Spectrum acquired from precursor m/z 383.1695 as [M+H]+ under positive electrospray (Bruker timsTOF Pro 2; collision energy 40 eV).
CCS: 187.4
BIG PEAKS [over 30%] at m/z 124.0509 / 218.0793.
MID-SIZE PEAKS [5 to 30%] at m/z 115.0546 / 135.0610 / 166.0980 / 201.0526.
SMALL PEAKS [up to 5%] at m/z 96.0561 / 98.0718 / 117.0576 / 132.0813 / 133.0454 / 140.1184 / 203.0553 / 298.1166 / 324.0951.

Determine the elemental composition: C18H21F3N4O2. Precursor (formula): C18H22F3N4O2+. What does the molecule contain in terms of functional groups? urea; benzene ring; pyrazole; trifluoromethyl. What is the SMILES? Cc1cc(NC(=O)NC2(c3cccc(OC(F)(F)F)c3)CC2)nn1C(C)C.
